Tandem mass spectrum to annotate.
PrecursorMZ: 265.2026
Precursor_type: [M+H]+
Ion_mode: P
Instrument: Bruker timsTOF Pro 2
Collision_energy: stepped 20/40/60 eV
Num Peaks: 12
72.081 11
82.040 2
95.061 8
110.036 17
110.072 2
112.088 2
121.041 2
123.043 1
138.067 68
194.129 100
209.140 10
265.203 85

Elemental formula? C14H24N4O
Assigned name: 1-[5-ethyl-1-(2-methylpropyl)-1H-pyrazol-4-yl]-3-(2-methylprop-2-en-1-yl)urea
Deduced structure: C=C(C)CNC(=O)Nc1cnn(CC(C)C)c1CC
